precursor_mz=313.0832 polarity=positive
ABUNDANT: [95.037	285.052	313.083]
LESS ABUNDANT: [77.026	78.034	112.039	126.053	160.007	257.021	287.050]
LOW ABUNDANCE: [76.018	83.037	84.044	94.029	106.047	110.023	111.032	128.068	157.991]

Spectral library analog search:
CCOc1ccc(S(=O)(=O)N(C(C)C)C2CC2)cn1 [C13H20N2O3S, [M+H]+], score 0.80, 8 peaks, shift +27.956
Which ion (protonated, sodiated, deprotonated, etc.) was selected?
[M+H]+
Candidate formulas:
C11H15F3N2O3S (+1.2 ppm), C17H16N2S2 (+1.4 ppm), C14H9FN6O2 (-3.8 ppm), C13H16N2O5S (-6.6 ppm); 71 CHNOPSFCl formulas within 10 ppm
Write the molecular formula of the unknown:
C11H15F3N2O3S
Parent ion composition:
C11H16F3N2O3S+
Which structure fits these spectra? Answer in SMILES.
CCOc1ccc(S(=O)(=O)N(CC)CC(F)(F)F)cn1
MS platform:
Bruker timsTOF Pro 2
CE:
stepped 20/40/60 eV
Collision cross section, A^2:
162.1
